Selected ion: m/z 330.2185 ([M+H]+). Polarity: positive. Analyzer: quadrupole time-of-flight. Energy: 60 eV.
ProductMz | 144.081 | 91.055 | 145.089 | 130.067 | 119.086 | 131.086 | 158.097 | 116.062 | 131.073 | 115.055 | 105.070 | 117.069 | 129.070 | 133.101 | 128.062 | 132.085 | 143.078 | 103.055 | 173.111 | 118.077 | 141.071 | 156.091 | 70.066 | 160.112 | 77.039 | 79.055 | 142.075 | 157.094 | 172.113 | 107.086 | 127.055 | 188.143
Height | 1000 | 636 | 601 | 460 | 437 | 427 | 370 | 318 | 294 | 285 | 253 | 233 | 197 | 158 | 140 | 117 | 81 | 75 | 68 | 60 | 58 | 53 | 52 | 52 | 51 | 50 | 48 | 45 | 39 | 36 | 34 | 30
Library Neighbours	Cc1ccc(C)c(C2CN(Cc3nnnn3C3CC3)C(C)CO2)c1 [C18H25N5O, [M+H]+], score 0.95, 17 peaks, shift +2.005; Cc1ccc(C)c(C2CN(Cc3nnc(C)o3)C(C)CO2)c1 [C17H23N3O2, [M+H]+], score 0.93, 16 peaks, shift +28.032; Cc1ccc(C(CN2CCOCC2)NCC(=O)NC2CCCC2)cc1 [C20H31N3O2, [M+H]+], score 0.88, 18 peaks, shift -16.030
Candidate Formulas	C19H27N3O2 (+2.7 ppm), C12H24FN9O (+7.4 ppm), C24H27N (-9.5 ppm); 19 CHNOPSFCl formulas within 10 ppm
Formula	C19H27N3O2
Diagnostic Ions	91.055 = benzyl/tropylium
Smiles	CCCc1nc(CN2CC(c3cc(C)ccc3C)OCC2C)no1
